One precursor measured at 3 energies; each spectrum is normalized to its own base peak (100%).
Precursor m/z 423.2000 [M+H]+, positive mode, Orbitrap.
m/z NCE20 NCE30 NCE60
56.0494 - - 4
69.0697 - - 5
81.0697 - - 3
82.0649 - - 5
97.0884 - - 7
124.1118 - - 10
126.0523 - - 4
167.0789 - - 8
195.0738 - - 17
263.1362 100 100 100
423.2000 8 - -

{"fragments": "263.1362 C12H18F3N2O+; 195.0738 C7H10F3N2O+", "formula": "C21H25F3N4O2", "smiles": "Cc1nc2ccccc2c(=O)n1CC1CCN(C2CCN(CC(F)(F)F)C2=O)CC1"}
